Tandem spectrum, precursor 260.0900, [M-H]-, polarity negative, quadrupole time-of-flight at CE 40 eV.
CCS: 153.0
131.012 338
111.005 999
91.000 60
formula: C12H14F3NO2
smiles: CCC(C)(CO)NC(=O)c1cc(F)c(F)cc1F
